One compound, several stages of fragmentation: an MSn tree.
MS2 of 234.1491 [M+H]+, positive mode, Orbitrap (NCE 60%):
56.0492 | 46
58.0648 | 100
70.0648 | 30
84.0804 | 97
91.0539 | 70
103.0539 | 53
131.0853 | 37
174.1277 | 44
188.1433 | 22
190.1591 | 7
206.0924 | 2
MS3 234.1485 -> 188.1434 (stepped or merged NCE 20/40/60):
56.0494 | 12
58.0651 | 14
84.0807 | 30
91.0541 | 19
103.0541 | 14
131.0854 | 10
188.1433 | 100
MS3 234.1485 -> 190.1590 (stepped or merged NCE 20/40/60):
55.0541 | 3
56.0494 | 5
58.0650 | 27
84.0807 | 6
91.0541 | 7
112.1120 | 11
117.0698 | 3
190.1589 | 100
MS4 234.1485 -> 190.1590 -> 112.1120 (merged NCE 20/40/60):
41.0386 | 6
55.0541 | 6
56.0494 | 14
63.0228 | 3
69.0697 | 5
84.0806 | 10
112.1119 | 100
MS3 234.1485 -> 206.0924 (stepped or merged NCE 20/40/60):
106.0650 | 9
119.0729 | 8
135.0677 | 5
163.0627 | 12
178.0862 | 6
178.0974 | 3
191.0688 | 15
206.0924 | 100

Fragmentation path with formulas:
C14H20NO2+ -(CH2O2)-> C13H18N+
C14H20NO2+ -(CO2)-> C13H20N+ -(C6H6)-> C7H14N+
1. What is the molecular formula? C14H19NO2
2. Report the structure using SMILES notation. CCN1CCC(C(=O)O)(c2ccccc2)CC1
3. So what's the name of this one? 1-ethyl-4-phenylpiperidine-4-carboxylic acid
